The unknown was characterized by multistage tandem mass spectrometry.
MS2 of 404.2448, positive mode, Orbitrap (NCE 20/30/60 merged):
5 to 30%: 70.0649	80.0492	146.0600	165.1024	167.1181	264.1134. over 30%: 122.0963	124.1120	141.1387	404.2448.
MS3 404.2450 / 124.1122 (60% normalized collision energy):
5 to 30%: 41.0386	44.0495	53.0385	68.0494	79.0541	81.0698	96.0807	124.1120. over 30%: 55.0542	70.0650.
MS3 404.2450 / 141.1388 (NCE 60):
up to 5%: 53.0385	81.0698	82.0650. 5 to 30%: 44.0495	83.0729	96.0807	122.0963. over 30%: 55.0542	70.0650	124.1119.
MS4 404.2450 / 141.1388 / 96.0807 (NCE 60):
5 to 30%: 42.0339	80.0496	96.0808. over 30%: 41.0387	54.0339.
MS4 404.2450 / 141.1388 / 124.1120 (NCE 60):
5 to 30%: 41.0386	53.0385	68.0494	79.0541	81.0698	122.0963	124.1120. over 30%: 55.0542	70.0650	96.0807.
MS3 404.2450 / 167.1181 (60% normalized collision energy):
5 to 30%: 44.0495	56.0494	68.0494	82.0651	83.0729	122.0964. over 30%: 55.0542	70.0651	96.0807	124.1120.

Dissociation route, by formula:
C24H30N5O+, minus C16H16N4O gives C8H14N+
C24H30N5O+, minus C16H13N3O gives C8H17N2+, minus C2H7N gives C6H10N+
C24H30N5O+, minus C16H13N3O gives C8H17N2+, minus H3N gives C8H14N+
C24H30N5O+, minus C15H15N3 gives C9H15N2O+
{"adduct": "[M+H]+", "formula": "C24H29N5O", "smiles": "O=C(NCc1cccc(Cn2cnc3ccccc32)c1)NC1CCN2CCCC2C1"}
